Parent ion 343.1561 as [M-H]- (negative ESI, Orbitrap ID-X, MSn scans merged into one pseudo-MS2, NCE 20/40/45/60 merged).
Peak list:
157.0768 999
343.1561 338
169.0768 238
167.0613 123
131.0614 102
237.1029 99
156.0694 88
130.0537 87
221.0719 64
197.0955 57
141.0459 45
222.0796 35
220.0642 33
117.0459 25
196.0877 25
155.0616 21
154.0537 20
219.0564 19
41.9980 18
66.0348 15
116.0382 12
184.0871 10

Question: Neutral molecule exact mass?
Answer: 344.1637
Question: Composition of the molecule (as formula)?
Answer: C21H20N4O
Question: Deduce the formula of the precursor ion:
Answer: C21H19N4O-
Question: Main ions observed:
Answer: 197.0955 C12H11N3-, 169.0768 C11H9N2-, 167.0613 C11H7N2-, 157.0768 C10H9N2-, 156.0694 C10H8N2-, 141.0459 C9H5N2-, 131.0614 C8H7N2-, 130.0537 C8H6N2-
Question: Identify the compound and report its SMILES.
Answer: Cn1cc(C(=O)N2CCCC2c2nc3ccccc3[nH]2)c2ccccc21
